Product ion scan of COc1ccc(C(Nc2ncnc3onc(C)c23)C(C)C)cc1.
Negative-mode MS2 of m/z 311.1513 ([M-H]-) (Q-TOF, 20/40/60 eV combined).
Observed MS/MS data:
strong (>30%): 252.0658 253.0734 267.0899 311.1513
medium (5-30%): 118.0296 148.0389 161.0470 224.0710 226.0628 238.0493 284.1406
